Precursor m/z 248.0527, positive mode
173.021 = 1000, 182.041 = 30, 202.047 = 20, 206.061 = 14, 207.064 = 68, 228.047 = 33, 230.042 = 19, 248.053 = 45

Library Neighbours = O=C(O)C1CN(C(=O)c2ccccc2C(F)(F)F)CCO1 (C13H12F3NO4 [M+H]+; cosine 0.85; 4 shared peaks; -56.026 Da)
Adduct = [M+H]+
Neutral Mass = 247.0456
Candidate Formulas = C7H13Cl2F2N3 (-0.1 ppm), C10H8F3NO3 (-0.8 ppm), C6H7F2N7S (+1.0 ppm), C6H14ClNO7 (-1.8 ppm); 13 CHNOPSFCl formulas within 5 ppm
Formula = C10H8F3NO3
Neutral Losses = FH (hydrogen fluoride) to 228.047, C2H5NO2 (glycine) to 173.021
Smiles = O=C(O)CNC(=O)c1ccccc1C(F)(F)F
Instrument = Orbitrap ID-X
Collision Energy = NCE 15
